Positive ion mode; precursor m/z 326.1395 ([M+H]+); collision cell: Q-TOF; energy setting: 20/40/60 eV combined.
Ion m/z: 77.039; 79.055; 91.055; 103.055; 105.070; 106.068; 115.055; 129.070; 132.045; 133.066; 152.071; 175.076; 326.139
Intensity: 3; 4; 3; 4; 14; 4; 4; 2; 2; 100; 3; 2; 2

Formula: C19H19NO4
Smiles: O=C(O)Cc1ccccc1NC(=O)CC1OCCc2ccccc21
